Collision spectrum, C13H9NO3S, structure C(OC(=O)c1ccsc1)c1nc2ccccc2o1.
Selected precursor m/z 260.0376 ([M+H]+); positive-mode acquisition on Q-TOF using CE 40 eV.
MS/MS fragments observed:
strong (>30%): 104.0503 [C7H6N+] 132.0452 [C8H6NO+]
medium (5-30%): 77.0393 [C6H5+] 102.0347 [C7H4N+] 110.9907 [C5H3OS+]
weak (<5%): 130.0407
